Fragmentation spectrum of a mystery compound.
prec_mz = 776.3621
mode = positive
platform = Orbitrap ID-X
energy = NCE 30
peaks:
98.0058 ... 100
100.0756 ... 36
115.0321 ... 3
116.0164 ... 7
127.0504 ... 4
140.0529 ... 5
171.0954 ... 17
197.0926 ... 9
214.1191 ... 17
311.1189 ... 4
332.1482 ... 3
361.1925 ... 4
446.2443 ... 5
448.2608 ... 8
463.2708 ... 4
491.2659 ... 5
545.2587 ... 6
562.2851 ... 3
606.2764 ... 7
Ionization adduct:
[M+H]+
Molecular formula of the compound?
C40H53N7O5S2
Structure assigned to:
Cobicistat
What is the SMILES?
CC(C)c1nc(CN(C)C(=O)NC(CCN2CCOCC2)C(=O)NC(CCC(Cc2ccccc2)NC(=O)OCc2cncs2)Cc2ccccc2)cs1
